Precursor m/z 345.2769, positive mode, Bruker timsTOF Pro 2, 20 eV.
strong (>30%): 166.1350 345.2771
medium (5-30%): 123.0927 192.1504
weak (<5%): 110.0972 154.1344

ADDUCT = [M+H]+
CANDIDATE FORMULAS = C19H32N6 (+2.3 ppm), C18H37ClN4 (-3.1 ppm), C23H36O2 (-5.5 ppm), C18H36N2O4 (+6.1 ppm), C16H36N6S (-7.5 ppm); 8 CHNOPSFCl formulas within 10 ppm
FORMULA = C19H32N6
PRECURSOR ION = C19H33N6+
FRAGMENTS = 192.1504 C11H18N3+; 166.1350 C9H16N3+; 123.0927 C7H11N2+
GROUPS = tertiary amine; piperidine; imidazole; pyrazole
SMILES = n1ccn(C(C)C)c1CN(C)CC1CCCN(C)C1c1cnn(C)c1
